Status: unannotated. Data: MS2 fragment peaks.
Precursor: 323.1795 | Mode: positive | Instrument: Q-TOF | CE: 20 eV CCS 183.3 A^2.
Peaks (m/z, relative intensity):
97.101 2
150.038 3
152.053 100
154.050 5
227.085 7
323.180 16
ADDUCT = [M+H]+
FORMULA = C17H26N2O2S
GROUPS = amide; thiazole
SMILES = Cc1csc(C(NC(=O)COC2CCCC(C)C2)C2CC2)n1
